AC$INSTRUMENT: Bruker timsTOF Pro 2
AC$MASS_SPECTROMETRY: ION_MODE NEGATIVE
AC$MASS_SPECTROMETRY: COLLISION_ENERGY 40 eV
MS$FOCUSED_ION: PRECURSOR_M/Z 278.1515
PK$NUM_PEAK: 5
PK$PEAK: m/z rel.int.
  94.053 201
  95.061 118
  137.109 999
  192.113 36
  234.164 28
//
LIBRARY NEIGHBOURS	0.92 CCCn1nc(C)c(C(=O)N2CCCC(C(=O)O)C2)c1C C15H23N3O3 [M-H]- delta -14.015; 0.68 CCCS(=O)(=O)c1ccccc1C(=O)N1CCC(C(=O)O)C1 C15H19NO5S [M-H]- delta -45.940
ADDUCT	[M-H]-
NEUTRAL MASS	279.1583
FORMULA	C14H21N3O3
FRAGMENTS	192.113 C10H14N3O-, 137.109 C8H13N2-, 95.061 C5H7N2-, 94.053 C5H6N2-
SMILES	C1C(C(=O)O)CCN1C(=O)c1c(C)nn(CCC)c1C
NAME	1-(3,5-dimethyl-1-propyl-1H-pyrazole-4-carbonyl)pyrrolidine-3-carboxylic acid
